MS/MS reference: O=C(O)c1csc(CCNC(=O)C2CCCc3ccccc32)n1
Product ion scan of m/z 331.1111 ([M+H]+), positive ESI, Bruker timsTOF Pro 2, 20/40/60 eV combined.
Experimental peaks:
Major [>30%]: m/z 131.086 138.001 156.012
Moderate [5-30%]: m/z 91.055 116.062 126.001 129.070 173.038 176.107 313.100 331.111
Minor [<5%]: m/z 155.028
